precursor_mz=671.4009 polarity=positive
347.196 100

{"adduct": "[2M+Na]+", "neutral_mass": "324.2062", "formula": "C18H24N6", "fragments": "347.196 C18H24N6Na+", "instrument": "Bruker timsTOF Pro 2", "collision_energy": "stepped 20/40/60 eV", "ccs": "266.2"}
